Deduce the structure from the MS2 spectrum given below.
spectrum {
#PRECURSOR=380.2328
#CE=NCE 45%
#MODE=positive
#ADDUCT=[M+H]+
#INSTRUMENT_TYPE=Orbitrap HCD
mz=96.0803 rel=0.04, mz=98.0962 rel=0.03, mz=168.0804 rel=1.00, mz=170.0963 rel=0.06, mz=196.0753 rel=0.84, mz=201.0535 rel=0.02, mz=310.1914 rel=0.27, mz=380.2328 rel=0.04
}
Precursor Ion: C23H30N3O2+
Fragments: 310.1914 C19H24N3O+, 196.0753 C13H10NO+, 170.0963 C12H12N+, 168.0804 C12H10N+, 96.0803 C6H10N+
Formula: C23H29N3O2
Rdbe: 11
Groups: amide, benzene ring, pyridine, piperidine
Smiles: CC(C)C(=O)NCC1CCCN(C(=O)c2c3c(nc4ccccc24)CCC3)C1
